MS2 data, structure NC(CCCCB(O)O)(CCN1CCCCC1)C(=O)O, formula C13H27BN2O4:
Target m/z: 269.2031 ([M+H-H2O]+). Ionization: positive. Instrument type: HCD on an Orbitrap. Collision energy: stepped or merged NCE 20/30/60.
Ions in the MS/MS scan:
BIG PEAKS, over 30%: 98.096 [C6H12N+]; 251.193 [C13H24BN2O2+] | MID-SIZE PEAKS, 5 to 30%: 269.204 [C13H26BN2O3+] | SMALL PEAKS, up to 5%: 70.065 [C4H8N+]; 138.072 [C6H9BNO2+]
